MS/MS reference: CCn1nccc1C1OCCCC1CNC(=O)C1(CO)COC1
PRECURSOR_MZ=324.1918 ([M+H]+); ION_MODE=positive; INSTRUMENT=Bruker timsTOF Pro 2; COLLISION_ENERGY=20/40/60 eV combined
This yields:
1) mz[77.0387]=3 [C6H5+]
2) mz[80.0497]=3 [C5H6N+]
3) mz[81.0448]=11 [C4H5N2+]
4) mz[85.0285]=3 [C4H5O2+]
5) mz[94.0655]=6 [C6H8N+]
6) mz[97.0674]=13
7) mz[107.0606]=5 [C6H7N2+]
8) mz[109.0764]=14 [C6H9N2+]
9) mz[119.0619]=7 [C7H7N2+]
10) mz[120.0760]=4
11) mz[121.0767]=9 [C7H9N2+]
12) mz[135.0923]=10 [C8H11N2+]
13) mz[147.0924]=7 [C9H11N2+]
14) mz[149.1078]=9 [C9H13N2+]
15) mz[163.1235]=4 [C10H15N2+]
16) mz[165.1030]=3 [C9H13N2O+]
17) mz[175.1237]=4 [C11H15N2+]
18) mz[181.1344]=100 [C10H17N2O+]
19) mz[193.1343]=82 [C11H17N2O+]
20) mz[324.1923]=83 [C16H26N3O4+]
CCS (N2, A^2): 172.5
